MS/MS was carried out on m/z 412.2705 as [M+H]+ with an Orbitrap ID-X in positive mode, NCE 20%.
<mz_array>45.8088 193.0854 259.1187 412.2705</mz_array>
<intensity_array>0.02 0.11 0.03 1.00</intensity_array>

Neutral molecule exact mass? 411.2634. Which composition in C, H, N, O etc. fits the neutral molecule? C23H33N5O2. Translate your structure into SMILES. CCCNc1cc(N2CCC(CCC(=O)Nc3ccc(OCC)cc3)CC2)ncn1. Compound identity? N-(4-ethoxyphenyl)-3-{1-[6-(propylamino)pyrimidin-4-yl]piperidin-4-yl}propanamide.
